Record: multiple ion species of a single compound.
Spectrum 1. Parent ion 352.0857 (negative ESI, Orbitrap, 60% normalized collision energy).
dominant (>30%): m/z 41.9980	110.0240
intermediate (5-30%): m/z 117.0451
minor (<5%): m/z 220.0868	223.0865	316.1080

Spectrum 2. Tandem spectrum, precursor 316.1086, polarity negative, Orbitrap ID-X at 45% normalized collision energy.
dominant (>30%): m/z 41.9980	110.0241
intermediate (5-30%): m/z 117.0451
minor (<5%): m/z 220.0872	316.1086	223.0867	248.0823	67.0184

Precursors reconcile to 317.1163 from 352.0857 as [M+Cl]-; 317.1159 from 316.1086 as [M-H]-.
What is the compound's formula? C19H15N3O2. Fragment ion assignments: from the [M-H]- precursor, 220.0872 C14H10N3-; 117.0451 C7H5N2-; 110.0241 C5H4NO2-; 41.9980 CNO-. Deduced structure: c1ccc(C(=O)NC(c2ccccc2)c2nc3ccccc3[nH]2)o1.
